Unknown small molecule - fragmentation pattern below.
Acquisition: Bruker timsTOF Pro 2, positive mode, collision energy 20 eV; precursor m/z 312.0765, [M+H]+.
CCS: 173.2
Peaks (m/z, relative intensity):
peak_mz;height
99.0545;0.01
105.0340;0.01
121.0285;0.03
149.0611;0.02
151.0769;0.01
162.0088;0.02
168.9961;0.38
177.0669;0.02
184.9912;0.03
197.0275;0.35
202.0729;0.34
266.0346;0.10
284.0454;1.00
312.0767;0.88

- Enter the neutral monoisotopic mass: 311.0688
- Precursor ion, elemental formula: C11H14N5O4S+
- Identify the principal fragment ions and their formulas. 284.0454 C9H10N5O4S+; 266.0346 C9H8N5O3S+; 197.0275 C9H9O3S+; 168.9961 C7H5O3S+
- Assignment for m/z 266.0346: C9H8N5O3S+
- What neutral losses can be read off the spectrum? C2H4 (ethylene) to 284.0454; C2H6O (ethanol) to 266.0346
- From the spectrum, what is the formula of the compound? C11H13N5O4S
- DBE: 8
- functional_groups: ester, sulfonamide, benzene ring
- Any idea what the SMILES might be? CCOC(=O)c1ccc(S(=O)(=O)Nc2nnn(C)n2)cc1
